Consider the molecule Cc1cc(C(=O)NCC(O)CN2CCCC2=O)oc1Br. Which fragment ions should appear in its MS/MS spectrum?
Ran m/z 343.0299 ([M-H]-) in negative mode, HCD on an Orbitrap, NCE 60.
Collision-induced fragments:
        MZ  Abund (%)        ion
--------------------------------
    41.998         47       CNO-
    78.918        100        Br-
    84.045         14    C4H6NO-
